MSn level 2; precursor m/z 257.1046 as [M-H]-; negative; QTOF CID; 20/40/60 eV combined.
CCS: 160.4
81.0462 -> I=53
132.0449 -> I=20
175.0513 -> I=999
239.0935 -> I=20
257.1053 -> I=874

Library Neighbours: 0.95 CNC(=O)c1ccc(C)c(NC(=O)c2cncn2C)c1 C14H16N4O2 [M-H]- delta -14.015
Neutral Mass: 258.1117
Candidate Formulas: C13H14N4O2 (+0.8 ppm), C10H18ClF3N2 (+3.2 ppm), C11H19N2O3P (-5.6 ppm), C12H18O6 (+6.0 ppm), C7H19ClN4O4 (+9.3 ppm); 16 CHNOPSFCl formulas within 10 ppm
Formula: C13H14N4O2
Fragments: 175.0513 C9H7N2O2-, 81.0462 C4H5N2-
Smiles: Cc1ccc(C(N)=O)cc1NC(=O)c1ccnn1C
Name: N-(5-carbamoyl-2-methylphenyl)-1-methyl-1H-pyrazole-5-carboxamide
